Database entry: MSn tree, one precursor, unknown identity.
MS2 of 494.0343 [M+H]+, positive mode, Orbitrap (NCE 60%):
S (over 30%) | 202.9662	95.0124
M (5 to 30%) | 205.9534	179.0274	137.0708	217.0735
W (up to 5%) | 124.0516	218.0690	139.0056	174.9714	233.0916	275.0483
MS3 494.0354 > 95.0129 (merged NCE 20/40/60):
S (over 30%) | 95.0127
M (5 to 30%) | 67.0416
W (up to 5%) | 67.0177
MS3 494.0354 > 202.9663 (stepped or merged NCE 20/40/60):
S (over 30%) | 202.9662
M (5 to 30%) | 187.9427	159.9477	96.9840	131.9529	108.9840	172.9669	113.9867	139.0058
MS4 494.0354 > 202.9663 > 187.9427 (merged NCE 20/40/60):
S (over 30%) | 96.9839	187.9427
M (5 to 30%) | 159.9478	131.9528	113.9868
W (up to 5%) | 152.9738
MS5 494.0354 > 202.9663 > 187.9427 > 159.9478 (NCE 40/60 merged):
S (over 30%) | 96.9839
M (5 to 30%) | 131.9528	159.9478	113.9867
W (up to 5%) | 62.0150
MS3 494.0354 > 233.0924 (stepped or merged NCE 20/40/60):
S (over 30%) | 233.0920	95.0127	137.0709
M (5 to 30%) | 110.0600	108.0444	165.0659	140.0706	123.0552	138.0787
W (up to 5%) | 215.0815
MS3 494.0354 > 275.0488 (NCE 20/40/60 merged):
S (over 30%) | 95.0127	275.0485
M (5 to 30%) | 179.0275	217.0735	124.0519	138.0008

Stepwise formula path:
C21H18Cl2N3O5S+ -(C16H15Cl2N3O3S)-> C5H3O2+
C21H18Cl2N3O5S+ -(C13H13N3O3S)-> C8H5Cl2O2+ -(CH3)-> C7H2Cl2O2+ -(CO)-> C6H2Cl2O+
C21H18Cl2N3O5S+ -(C9H5Cl2NO2S)-> C12H13N2O3+
C21H18Cl2N3O5S+ -(C8H7Cl2NO2)-> C13H11N2O3S+
Formula	C21H17Cl2N3O5S
Smiles	o1cccc1C(=O)Nc1ccc(OC)c(NC(=S)NC(=O)c2cc(Cl)cc(Cl)c2OC)c1
